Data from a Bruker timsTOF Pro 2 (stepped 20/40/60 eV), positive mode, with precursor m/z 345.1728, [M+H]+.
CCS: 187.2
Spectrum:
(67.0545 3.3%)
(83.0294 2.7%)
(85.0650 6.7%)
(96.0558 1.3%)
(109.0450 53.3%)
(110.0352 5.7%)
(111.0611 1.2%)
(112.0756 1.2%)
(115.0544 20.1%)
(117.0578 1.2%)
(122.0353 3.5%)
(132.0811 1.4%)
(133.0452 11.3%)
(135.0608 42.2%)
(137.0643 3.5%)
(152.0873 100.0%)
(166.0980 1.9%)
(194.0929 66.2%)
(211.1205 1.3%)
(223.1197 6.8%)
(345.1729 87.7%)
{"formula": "C18H21FN4O2", "name": "3-[2-(3-fluorophenyl)cyclopropyl]-1-{1-[(oxolan-2-yl)methyl]-1H-pyrazol-4-yl}urea", "smiles": "O=C(Nc1cnn(CC2CCCO2)c1)NC1CC1c1cccc(F)c1"}
